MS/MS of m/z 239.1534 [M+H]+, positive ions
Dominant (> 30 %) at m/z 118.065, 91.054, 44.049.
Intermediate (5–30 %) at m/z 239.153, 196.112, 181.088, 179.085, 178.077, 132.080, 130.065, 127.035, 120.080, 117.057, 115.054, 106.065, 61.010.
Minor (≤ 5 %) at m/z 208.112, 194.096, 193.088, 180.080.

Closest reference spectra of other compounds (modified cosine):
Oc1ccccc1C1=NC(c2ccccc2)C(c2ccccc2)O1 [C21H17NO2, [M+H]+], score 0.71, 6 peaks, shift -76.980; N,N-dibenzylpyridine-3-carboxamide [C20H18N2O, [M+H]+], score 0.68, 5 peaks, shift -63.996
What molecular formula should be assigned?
C16H18N2
What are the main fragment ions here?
118.065 C8H8N+; 91.054 C7H7+; 44.049 C2H6N+
Identify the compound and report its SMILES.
CN1Cc2c(N)cccc2C(c2ccccc2)C1
Common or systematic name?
Nomifensine
Instrument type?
Orbitrap ID-X
CE:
45% (normalized)
